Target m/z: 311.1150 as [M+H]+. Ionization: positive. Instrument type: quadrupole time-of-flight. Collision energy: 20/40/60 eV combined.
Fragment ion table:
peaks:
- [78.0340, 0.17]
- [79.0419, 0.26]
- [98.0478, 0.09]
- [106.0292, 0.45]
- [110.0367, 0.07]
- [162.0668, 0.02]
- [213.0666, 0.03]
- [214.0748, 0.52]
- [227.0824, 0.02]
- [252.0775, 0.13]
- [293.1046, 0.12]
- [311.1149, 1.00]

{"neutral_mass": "310.1066", "precursor_ion": "C16H15N4O3+", "fragments": "293.1046 C16H13N4O2+, 214.0748 C12H10N2O2+, 106.0292 C6H4NO+, 79.0419 C5H5N+, 78.0340 C5H4N+", "neutral_losses": "H2O (water) to 293.1046", "formula": "C16H14N4O3", "rdbe": "12", "groups": "amide, benzene ring, pyridine", "smiles": "Cc1nnc(COc2ccc(NC(=O)c3ccncc3)cc2)o1"}
